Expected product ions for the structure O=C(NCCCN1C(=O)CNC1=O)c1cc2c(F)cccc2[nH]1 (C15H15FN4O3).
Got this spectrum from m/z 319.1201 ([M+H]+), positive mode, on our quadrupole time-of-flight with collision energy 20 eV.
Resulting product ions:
pk 162.0359 1000 (C9H5FNO+)
pk 141.0666 937
pk 158.0934 909 (C6H12N3O2+)
pk 184.0724 621 (C7H10N3O3+)
pk 319.1205 431 (C15H16FN4O3+)
pk 136.0565 419 (C8H7FN+)
pk 140.0823 115 (C6H10N3O+)
